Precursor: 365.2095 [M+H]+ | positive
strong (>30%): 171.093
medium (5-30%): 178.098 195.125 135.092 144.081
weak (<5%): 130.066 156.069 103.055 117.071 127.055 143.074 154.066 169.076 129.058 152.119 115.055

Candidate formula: C20H24N6O
Total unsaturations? 12
What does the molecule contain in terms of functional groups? urea, benzene ring, piperidine, pyrazole
Q: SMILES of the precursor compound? CC(NC(=O)N1CCC(c2ccn[nH]2)CC1)c1ccc(-n2cccn2)cc1
Instrument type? Bruker timsTOF Pro 2
Which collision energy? stepped 20/40/60 eV
CCS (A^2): 179.8
